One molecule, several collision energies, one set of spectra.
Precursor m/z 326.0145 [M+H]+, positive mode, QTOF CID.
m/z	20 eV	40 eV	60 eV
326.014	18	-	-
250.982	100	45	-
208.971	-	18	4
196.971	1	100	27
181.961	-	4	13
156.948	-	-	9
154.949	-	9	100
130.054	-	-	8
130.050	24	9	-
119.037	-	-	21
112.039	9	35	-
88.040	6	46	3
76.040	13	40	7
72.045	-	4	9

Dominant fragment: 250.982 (C10H8BrN2O+) at low energy, 154.949 (C6H4Br+) at high energy.
FRAGMENTS: 250.982 C10H8BrN2O+; 208.971 C8H6BrN2+; 196.971 C7H6BrN2+; 154.949 C6H4Br+; 88.040 C3H6NO2+; 76.040 C2H6NO2+
FORMULA: C12H12BrN3O3
NAME: N-{2-[3-(3-bromophenyl)-1,2,4-oxadiazol-5-yl]ethyl}-2-hydroxyacetamide
SMILES: C(CNC(=O)CO)c1nc(-c2cccc(Br)c2)no1
